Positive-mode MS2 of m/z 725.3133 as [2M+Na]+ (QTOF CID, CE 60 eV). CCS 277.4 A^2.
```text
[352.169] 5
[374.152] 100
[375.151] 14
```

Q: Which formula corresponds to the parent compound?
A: C17H25N3O3S
